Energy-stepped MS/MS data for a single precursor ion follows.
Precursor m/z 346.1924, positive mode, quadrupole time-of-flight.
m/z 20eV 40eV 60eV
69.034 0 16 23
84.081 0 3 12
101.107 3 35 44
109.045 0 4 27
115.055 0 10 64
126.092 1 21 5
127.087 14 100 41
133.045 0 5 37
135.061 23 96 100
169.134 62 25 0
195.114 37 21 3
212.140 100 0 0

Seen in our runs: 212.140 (C10H18N3O2+) tops the low-energy scan, 135.061 (C9H8F+) tops the high-energy scan.
Q: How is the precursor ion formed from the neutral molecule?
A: [M+H]+
Q: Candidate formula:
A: C19H24FN3O2
Q: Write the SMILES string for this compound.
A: O=C(NC1CCc2c(F)cccc21)N1CCCN(C(=O)C2CC2)CC1
